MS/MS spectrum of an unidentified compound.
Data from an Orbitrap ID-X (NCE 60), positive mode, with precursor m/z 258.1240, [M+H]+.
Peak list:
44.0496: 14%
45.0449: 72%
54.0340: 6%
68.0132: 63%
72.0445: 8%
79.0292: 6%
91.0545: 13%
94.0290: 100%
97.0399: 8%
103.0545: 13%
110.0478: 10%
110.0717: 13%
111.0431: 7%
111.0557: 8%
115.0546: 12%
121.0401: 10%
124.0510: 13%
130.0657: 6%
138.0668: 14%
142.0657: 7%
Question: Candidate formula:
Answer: C14H15N3O2
Question: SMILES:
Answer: O=c1cc(N2CCOC(c3ccccc3)C2)nc[nH]1
